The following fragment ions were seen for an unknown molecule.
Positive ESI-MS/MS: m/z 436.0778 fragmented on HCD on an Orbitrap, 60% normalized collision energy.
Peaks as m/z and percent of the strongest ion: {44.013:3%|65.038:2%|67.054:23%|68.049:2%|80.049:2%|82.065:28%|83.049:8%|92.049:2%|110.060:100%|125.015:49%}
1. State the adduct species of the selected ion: [M+H]+
2. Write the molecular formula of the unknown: C21H19ClFNO4S
3. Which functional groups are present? amide; sulfone; benzene ring; furan; aryl fluoride; aryl chloride
4. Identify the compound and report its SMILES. Cc1cc(S(=O)(=O)C(CNC(=O)Cc2ccc(Cl)cc2)c2ccco2)ccc1F
